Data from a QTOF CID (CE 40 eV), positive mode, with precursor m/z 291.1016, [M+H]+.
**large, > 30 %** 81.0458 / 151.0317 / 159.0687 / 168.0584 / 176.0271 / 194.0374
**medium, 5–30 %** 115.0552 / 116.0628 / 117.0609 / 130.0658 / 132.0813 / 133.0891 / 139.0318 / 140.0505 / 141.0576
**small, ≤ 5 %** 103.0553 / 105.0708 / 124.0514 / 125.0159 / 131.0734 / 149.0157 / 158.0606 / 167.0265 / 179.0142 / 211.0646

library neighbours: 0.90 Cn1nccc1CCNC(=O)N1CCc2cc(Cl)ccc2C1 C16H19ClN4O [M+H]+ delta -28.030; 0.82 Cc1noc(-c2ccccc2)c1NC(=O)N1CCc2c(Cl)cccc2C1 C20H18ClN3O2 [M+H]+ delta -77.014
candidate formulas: C17H16F2S (+0.8 ppm), C12H14N6OS (-2.3 ppm), C14H15ClN4O (+3.0 ppm), C8H16F2N2O7 (+6.1 ppm), C9H12F6N4 (-7.9 ppm); 46 CHNOPSFCl formulas within 10 ppm
formula: C14H15ClN4O
precursor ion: C14H16ClN4O+
smiles: O=C(NCc1cc[nH]n1)N1CCc2cc(Cl)ccc2C1
